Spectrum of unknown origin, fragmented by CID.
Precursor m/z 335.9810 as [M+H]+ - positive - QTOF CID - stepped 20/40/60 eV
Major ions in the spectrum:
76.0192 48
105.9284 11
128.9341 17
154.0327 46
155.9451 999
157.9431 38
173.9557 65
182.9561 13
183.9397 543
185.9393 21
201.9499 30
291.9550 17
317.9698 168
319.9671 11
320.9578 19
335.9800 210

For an [M+H]+ ion, the uncharged species has mass 335.9810 - 1.0073 = 334.9737 Da.
The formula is C13H10BrN3OS (+2.8 ppm, RDBE 10).
Explained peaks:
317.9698 C13H9BrN3S+, loss of water (H2O)
183.9397 C6H3BrNO+, loss of C7H8N2S
155.9451 C5H3BrN+, loss of C8H8N2OS
154.0327 C7H8NOS+, loss of C6H3BrN2
76.0192 C5H2N+, loss of C8H9BrN2OS
Proposed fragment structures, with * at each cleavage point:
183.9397 *C(=O)c1ccc(Br)cn1
155.9451 *c1ccc(Br)cn1
154.0327 *C(=O)Nc1sc(CC)cc1*
76.0192 *c1ccc(*)nc1
Verdict: CCc1cc(C#N)c(NC(=O)c2ccc(Br)cn2)s1 (formula C13H10BrN3OS).
